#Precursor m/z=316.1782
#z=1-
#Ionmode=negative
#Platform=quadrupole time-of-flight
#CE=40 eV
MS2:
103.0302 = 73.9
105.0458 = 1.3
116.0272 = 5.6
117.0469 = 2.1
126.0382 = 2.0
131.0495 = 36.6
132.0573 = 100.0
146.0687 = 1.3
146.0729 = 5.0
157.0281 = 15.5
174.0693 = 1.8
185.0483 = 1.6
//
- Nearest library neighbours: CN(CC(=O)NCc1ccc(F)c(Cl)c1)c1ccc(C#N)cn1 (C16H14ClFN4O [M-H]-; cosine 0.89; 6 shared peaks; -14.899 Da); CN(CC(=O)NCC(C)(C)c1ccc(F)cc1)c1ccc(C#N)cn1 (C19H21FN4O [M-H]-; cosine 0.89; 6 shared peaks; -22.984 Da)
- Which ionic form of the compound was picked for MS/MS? [M-H]-
- Elemental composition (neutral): C16H23N5O2
- Structural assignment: CC(C)C(NC(=O)CN(C)c1ccc(C#N)cn1)C(=O)N(C)C
- Name: 2-{2-[(5-cyanopyridin-2-yl)(methyl)amino]acetamido}-N,N,3-trimethylbutanamide
